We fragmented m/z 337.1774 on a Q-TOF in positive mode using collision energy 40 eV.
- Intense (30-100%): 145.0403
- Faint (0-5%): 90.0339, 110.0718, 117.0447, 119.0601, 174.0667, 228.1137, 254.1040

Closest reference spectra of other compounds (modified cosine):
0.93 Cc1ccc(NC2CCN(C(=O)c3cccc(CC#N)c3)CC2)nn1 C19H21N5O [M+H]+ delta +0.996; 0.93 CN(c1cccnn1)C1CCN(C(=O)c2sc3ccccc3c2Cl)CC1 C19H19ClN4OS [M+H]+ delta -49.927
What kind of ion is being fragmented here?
[M+H]+
So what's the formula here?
C18H20N6O
Fragment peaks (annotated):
228.1137 C13H14N3O+; 145.0403 C8H5N2O+; 117.0447 C7H5N2+
Which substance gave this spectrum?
N-(1-{imidazo[1,2-a]pyridine-2-carbonyl}piperidin-4-yl)-6-methylpyridazin-3-amine
Which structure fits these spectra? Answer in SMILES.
Cc1ccc(NC2CCN(C(=O)c3cn4ccccc4n3)CC2)nn1
